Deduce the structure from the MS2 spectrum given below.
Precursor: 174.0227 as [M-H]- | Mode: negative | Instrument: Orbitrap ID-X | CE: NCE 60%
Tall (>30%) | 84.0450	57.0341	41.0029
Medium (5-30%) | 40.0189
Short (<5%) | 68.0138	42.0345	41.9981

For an [M-H]- ion, the uncharged species has mass 174.0227 + 1.0073 = 175.0300 Da.
Within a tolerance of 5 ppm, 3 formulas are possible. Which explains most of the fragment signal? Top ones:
C6H9NO3S -1.9 ppm, 100%
C7H2FN5 +3.2 ppm, 0%
C4H3F2N5O -3.4 ppm, 20%
Alternative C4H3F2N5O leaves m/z 84.0450 unexplained; C6H9NO3S annotates it as C4H6NO-.
With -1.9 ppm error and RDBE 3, C6H9NO3S fits the fragments better than the alternatives.
The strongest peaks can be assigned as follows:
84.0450 C4H6NO-, loss of C2H2O2S
57.0341 C3H5O-, loss of C3H3NO2S
42.0345 C2H4N-, loss of C4H4O3S
41.9981 CNO-, loss of C5H8O2S; cyanate
41.0029 C2HO-, loss of C4H7NO2S
40.0189 C2H2N-, loss of C4H6O3S
Taken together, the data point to CC(=O)N1CSCC1C(=O)O (C6H9NO3S).
This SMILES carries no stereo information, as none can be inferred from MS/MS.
